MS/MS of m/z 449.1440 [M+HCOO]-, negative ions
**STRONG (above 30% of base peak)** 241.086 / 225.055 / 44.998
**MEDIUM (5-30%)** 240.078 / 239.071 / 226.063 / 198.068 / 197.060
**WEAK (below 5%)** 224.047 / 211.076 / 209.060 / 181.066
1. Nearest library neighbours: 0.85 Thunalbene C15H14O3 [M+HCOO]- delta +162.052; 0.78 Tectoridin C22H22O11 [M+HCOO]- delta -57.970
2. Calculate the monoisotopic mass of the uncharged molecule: 404.1471
3. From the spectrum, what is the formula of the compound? C21H24O8
4. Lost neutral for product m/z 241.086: C7H12O7
5. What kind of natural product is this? Shikimates and Phenylpropanoids; Stilbenoids
6. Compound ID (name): Pinostilbenoside
7. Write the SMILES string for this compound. COc1cc(O)cc(C=Cc2ccc(OC3OC(CO)C(O)C(O)C3O)cc2)c1
8. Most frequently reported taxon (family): Pinaceae
9. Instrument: Orbitrap ID-X
10. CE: 60% (normalized)
